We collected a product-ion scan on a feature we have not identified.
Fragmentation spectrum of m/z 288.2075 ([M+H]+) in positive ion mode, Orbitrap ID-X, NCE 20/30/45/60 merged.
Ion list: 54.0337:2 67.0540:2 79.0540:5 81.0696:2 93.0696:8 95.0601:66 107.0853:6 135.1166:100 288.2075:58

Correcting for [M+H]+, the parent compound comes out at 288.2075 - 1.0073 = 287.2002 Da.
5 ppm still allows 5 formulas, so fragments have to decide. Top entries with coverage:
C17H25N3O +1.6 ppm, 100%
C14H26FN3O2 -2.4 ppm, 100%
C7H23F2N9O +3.0 ppm, 56%
C15H30NO2P -4.2 ppm, 65%
C16H30ClNO -4.8 ppm, 3%
Result: C17H25N3O (+1.6 ppm, RDBE 7). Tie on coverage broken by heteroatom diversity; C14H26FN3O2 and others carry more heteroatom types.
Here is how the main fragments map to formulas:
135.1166 C10H15+, loss of C7H11N3O
107.0853 C8H11+, loss of C9H15N3O
95.0601 C5H7N2+, loss of C12H19NO
93.0696 C7H9+, loss of C10H17N3O
79.0540 C6H7+, loss of C11H19N3O
Cleaved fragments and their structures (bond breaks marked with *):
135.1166 *C12CC3CC(CC(C3)C1)C2
95.0601 *Cc1nccn1C
Correct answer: CN(Cc1nccn1C)C(=O)C12CC3CC(CC(C3)C1)C2 with formula C17H25N3O
